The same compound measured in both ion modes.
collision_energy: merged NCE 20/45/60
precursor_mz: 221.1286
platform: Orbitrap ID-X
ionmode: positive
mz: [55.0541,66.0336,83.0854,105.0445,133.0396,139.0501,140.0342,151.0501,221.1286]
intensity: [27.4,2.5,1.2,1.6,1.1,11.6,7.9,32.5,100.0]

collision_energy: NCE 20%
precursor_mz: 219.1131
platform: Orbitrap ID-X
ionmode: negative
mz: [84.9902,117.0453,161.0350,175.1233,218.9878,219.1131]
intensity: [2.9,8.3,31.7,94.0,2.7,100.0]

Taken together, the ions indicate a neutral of 220.1213 from 221.1286 as [M+H]+, 220.1204 from 219.1131 as [M-H]-.
- Determine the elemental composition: C12H16N2O2
- What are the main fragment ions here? from the [M-H]- precursor, 175.1233 C11H15N2-; 161.0350 C8H5N2O2-; 117.0453 C7H5N2-
- Putative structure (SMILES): CC1CCCCN1c1cc(C(=O)O)ccn1
